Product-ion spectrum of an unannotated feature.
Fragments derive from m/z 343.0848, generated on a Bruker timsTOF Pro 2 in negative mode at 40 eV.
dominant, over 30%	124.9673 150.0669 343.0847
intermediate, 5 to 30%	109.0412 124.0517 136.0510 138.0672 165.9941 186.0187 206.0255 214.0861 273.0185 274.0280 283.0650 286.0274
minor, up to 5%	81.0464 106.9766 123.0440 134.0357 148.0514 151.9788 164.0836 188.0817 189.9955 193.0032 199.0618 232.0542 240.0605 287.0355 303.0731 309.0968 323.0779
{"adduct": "[M-H]-", "formula": "C14H15F3N4OS", "smiles": "Cc1nc(O)cc(N2CCC(c3nc(C(F)(F)F)cs3)CC2)n1"}
